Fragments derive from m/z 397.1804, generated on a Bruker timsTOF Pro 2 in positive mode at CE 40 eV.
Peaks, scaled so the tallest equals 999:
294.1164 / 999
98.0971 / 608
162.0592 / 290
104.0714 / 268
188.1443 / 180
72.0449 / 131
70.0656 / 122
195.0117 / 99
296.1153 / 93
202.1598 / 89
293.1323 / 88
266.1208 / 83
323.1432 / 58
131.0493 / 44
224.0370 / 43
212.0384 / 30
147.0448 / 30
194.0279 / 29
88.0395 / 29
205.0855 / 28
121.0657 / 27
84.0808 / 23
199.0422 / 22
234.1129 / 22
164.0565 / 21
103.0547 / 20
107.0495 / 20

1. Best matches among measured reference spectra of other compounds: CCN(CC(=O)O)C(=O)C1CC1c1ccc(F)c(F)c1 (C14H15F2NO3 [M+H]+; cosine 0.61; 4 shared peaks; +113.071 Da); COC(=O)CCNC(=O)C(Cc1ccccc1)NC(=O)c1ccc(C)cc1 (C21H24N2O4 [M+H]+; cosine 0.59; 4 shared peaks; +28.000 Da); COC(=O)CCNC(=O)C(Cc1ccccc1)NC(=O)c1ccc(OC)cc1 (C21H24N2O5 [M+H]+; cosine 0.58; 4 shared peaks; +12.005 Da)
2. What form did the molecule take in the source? [M+H]+
3. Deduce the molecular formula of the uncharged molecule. C19H28N2O5S
4. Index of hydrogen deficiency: 7
5. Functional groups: ester, amide, methoxy, sulfonamide, benzene ring
6. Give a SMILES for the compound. COC(=O)CCNC(=O)CCc1ccc(S(=O)(=O)N2CCCCCC2)cc1
7. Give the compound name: methyl 3-{3-[4-(azepane-1-sulfonyl)phenyl]propanamido}propanoate
